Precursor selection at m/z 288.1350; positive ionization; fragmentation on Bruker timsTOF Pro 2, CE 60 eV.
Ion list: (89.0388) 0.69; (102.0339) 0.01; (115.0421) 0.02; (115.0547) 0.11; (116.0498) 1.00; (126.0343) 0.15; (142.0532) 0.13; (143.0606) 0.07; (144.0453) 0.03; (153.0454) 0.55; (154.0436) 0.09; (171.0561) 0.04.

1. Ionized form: [M+H]+
2. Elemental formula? C15H17N3O3
3. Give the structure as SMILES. O=C(c1ccccc1-c1cn[nH]c1)N1CCOC(CO)C1
